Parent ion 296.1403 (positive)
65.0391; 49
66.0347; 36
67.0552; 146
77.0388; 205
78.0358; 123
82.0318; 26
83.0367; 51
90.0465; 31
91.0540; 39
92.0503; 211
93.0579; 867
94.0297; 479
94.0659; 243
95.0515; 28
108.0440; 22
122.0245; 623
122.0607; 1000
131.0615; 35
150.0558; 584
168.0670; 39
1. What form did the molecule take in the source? [M+H]+
2. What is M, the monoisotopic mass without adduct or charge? 295.1321
3. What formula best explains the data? C17H17N3O2
4. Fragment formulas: 122.0607 C7H8NO+; 94.0659 C6H8N+; 94.0297 C5H4NO+; 93.0579 C6H7N+; 92.0503 C6H6N+; 83.0367 C4H5NO+; 78.0358 C5H4N+; 77.0388 C6H5+
5. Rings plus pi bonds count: 11
6. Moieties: benzene ring
7. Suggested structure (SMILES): c1cc(CC)ccc1-c1noc(-c2coc(C3CCC3)n2)n1
8. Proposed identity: 5-(2-cyclobutyl-1,3-oxazol-4-yl)-3-(4-ethylphenyl)-1,2,4-oxadiazole
9. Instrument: Bruker timsTOF Pro 2
10. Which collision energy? 60 eV
11. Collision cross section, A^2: 175.5
